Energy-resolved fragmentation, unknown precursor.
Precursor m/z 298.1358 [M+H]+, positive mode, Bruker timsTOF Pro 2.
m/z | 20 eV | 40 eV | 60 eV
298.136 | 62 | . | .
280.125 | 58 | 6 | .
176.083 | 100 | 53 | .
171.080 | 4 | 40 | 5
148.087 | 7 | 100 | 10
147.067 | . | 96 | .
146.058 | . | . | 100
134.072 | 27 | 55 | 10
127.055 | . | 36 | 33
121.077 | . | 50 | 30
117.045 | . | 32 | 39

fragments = 280.125 C17H15FN3+, 176.083 C9H10N3O+, 148.087 C8H10N3+, 147.067 C9H9NO+, 117.045 C7H5N2+
formula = C17H16FN3O
smiles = c1cnc(N2CC(O)CC2c2cccc(F)c2)c(C#N)c1C
